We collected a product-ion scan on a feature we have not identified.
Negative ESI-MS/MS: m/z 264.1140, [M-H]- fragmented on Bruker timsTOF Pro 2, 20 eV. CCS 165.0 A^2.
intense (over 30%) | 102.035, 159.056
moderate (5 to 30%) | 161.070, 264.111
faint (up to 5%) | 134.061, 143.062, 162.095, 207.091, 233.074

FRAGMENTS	207.091 C14H11N2-, 161.070 C9H9N2O-, 134.061 C8H8NO-, 102.035 C7H4N-
FORMULA	C16H15N3O
RDBE	11
SMILES	CNC(=O)c1ccccc1NCc1ccccc1C#N
